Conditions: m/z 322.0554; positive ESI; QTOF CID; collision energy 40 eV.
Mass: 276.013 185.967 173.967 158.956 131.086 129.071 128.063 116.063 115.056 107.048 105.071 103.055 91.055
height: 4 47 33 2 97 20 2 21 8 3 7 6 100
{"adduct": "[M+H]+", "formula": "C14H16BrN3O", "smiles": "n1cc(Br)cnc1NCC(CCO)c1ccccc1", "name": "4-[(5-bromopyrimidin-2-yl)amino]-3-phenylbutan-1-ol"}
